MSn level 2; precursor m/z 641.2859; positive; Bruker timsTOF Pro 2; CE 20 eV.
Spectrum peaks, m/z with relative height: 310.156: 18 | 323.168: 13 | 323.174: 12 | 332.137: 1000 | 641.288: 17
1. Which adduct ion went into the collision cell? [2M+Na]+
2. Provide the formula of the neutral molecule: C18H19N3O2
